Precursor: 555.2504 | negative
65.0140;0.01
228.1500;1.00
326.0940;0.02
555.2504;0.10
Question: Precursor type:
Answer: [M-H]-
Question: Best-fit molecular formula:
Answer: C31H33FN6O3
Question: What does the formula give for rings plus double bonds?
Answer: 18
Question: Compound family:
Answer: Pyrazoles
Question: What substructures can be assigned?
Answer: alcohol; urea; benzene ring; pyrazole; aryl fluoride
Question: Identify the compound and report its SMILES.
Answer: Cc1ccc(-n2nc(C(C)(C)C)cc2NC(=O)NCc2cc(F)ccc2Oc2ccc3c(cnn3CCO)c2)cc1
Question: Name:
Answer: Pexmetinib
Question: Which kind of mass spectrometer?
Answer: Orbitrap ID-X
Question: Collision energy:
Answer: merged NCE 15/20/30/60
